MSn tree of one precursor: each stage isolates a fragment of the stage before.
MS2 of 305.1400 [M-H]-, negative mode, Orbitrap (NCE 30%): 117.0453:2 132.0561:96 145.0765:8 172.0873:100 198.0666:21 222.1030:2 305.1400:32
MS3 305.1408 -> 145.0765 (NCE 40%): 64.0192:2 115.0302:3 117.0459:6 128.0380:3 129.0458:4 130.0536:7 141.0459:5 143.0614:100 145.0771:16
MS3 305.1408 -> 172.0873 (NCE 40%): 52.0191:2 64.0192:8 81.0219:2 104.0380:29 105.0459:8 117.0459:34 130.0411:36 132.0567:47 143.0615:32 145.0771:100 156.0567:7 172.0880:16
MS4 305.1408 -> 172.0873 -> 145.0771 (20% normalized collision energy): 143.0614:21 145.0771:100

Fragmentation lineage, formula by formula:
C18H17N4O- -(C9H8N2O)-> C9H9N2-
C18H17N4O- -(C8H7NO)-> C10H10N3- -(CHN)-> C9H9N2-
{"formula": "C18H18N4O", "smiles": "C1CC(=O)NC(c2ccccc2)C1Nc1cc(C)c(C#N)cn1"}
